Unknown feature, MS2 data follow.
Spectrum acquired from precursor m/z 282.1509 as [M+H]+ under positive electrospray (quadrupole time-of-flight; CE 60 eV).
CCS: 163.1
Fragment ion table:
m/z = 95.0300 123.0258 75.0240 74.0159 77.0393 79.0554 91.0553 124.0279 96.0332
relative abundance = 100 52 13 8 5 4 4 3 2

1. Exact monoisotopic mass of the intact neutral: 281.1427
2. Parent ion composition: C15H21FNO3+
3. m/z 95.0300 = C6H4F+
4. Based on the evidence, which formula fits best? C15H20FNO3
5. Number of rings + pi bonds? 6
6. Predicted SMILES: O=C(NC(CCO)C1CCOCC1)c1ccc(F)cc1
